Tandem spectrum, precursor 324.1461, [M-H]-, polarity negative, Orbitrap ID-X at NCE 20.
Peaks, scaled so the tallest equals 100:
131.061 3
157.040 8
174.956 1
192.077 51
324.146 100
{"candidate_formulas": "C9H23N7O4S (+0.5 ppm), C17H19N5O2 (-1.5 ppm), C9H21ClFN9O (-2.4 ppm), C14H25F2NO3S (+3.2 ppm), C10H24FN7S2 (+4.7 ppm); 15 CHNOPSFCl formulas within 5 ppm", "formula": "C17H19N5O2", "fragments": "192.077 C9H10N3O2-; 157.040 C9H5N2O-", "smiles": "O=C(Cc1ccc2cn[nH]c2c1)Nc1cc(C2CCOCC2)[nH]n1"}
